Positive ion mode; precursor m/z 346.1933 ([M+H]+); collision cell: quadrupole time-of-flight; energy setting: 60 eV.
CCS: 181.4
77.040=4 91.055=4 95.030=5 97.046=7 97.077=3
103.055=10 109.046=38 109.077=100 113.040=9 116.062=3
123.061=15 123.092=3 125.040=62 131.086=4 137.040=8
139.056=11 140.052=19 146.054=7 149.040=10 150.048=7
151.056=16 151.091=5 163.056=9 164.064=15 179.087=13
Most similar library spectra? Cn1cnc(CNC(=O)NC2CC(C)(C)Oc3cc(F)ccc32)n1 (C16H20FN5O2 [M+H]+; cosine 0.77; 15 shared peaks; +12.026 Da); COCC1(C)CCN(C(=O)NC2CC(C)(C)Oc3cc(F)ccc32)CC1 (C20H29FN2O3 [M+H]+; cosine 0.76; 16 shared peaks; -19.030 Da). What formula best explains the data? C19H24FN3O2. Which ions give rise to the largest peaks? 151.056 C9H8FO+; 140.052 C7H7FNO+; 125.040 C7H6FO+; 123.061 C8H8F+; 109.046 C7H6F+. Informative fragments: 109.046 = fluorobenzyl. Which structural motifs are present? amide, benzene ring, pyrazole, aryl fluoride. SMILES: Cc1c(CCC(=O)NC2CC(C)(C)Oc3cc(F)ccc32)cnn1C.
